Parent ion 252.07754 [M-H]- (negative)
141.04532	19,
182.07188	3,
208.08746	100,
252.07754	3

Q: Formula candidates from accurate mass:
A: C11H15ClF3N (+1.2 ppm), C14H11N3O2 (-1.2 ppm), C9H12ClN7 (+2.2 ppm), C9H11F4N3O (+3.9 ppm), C7H11N9S (-3.9 ppm); 8 CHNOPSFCl formulas within 5 ppm
Q: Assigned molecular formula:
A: C14H11N3O2
Q: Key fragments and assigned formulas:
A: 208.08746 C13H10N3-
Q: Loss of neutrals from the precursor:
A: CO2 (carbon dioxide) to 208.08746
Q: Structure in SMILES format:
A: Cc1nn(-c2ccccc2)c2ncc(C(=O)O)cc12
Q: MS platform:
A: Orbitrap ID-X
Q: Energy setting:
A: 30% (normalized)
